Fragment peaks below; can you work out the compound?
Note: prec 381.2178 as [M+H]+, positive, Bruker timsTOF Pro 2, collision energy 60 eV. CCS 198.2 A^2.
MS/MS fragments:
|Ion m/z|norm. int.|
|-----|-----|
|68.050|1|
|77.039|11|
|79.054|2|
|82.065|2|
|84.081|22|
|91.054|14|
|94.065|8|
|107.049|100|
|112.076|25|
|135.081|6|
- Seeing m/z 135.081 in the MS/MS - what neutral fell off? C14H18N2O2
- Telltale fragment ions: 107.049 = hydroxybenzyl; 91.054 = benzyl/tropylium; 84.081 = tetrahydropyridinium (piperidine type); 77.039 = phenyl
- Write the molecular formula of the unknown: C23H28N2O3
- What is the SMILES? CCOc1ccc(CC(=O)N2CCC(C(=O)NCc3ccccc3)CC2)cc1
- Best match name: N-benzyl-1-[2-(4-ethoxyphenyl)acetyl]piperidine-4-carboxamide
